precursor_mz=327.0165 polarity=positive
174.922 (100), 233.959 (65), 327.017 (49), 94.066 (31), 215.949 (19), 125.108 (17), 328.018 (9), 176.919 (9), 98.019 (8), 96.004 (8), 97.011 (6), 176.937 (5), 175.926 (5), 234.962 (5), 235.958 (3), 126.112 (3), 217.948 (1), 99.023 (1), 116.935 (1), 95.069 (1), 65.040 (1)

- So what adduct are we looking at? [M+H]+
- Mass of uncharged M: 326.0088
- Write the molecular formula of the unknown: C13H15BrN2OS
- Assign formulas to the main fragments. 233.959 C7H9BrNOS+; 215.949 C7H7BrNS+; 174.922 C5H4BrS+; 125.108 C7H13N2+; 98.019 C5H6S+; 97.011 C5H5S+; 96.004 C5H4S+; 94.066 C6H8N+
- Elucidated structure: CN(C(=O)Cc1cscc1Br)C1CCCC1C#N
- Chemical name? 2-(4-bromothiophen-3-yl)-N-(2-cyanocyclopentyl)-N-methylacetamide
- Which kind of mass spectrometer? Bruker timsTOF Pro 2
- CE: stepped 20/40/60 eV
- Collision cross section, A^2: 163.0
